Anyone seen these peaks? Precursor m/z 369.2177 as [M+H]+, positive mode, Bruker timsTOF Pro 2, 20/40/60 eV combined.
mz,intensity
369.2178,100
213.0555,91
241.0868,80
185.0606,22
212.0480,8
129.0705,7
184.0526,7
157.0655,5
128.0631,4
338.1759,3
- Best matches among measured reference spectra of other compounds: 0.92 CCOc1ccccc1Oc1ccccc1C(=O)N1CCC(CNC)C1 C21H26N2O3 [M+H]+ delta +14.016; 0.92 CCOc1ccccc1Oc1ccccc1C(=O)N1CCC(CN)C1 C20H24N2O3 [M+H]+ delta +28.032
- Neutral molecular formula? C22H28N2O3
- Which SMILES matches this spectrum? CCOc1ccccc1Oc1ccccc1C(=O)N1CCCC(CNC)C1
- Name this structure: ({1-[2-(2-ethoxyphenoxy)benzoyl]piperidin-3-yl}methyl)(methyl)amine
